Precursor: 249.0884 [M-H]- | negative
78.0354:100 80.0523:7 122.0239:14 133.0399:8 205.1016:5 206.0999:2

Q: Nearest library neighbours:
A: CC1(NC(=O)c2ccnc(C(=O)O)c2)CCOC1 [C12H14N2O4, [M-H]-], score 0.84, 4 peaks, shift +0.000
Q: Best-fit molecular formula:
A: C12H14N2O4
Q: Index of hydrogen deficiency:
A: 7
Q: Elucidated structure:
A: O=C(NCC1CCCO1)c1ccnc(C(=O)O)c1
Q: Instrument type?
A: Bruker timsTOF Pro 2
Q: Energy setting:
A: 40 eV
Q: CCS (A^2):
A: 165.8
